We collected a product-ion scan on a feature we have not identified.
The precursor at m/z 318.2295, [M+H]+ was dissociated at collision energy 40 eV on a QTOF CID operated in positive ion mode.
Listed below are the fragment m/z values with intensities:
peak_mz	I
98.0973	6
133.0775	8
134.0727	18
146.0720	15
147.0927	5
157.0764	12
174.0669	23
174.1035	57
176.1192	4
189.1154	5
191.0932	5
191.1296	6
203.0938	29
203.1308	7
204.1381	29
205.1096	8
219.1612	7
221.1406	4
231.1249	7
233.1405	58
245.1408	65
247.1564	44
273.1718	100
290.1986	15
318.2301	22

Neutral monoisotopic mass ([M+H]+): 318.2295 - 1.0073 = 317.2222 Da
Only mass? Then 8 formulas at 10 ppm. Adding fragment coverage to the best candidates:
C17H27N5O +2.1 ppm, 99%
C17H35NS2 +3.6 ppm, 64%
C12H27F4N5 +6.2 ppm, 55%
C16H31NO5 +6.3 ppm, 59%
The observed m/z 174.1035 matches C10H12N3+, which is contained in C17H27N5O and absent from C17H35NS2.
On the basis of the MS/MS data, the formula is C17H27N5O (+2.1 ppm; 7 rings and double bonds).
Interpreting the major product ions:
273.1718 C15H21N4O+, loss of dimethylamine or ethylamine (C2H7N)
247.1564 C13H19N4O+, loss of C4H9N
245.1408 C13H17N4O+, loss of C4H11N
233.1405 C12H17N4O+, loss of C5H11N
174.1035 C10H12N3+, loss of C7H16N2O
Fragment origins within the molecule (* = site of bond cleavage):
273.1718 *C1CCN(c2nc(C(=O)N3CC(C)C3)nc(C)c2C)C1
247.1564 *C(=O)c1nc(C)c(C)c(N2CCC(N(C)C)C2)n1
245.1408 *C(=O)c1nc(C)c(C)c(N2CCC(N(C)C)C2)n1
174.1035 *c1nc(C)c(C)c(N2CCC(*)C2)n1
Spectrum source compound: CN(C)C1CCN(c2nc(C(=O)N3CC(C)C3)nc(C)c2C)C1, C17H27N5O.
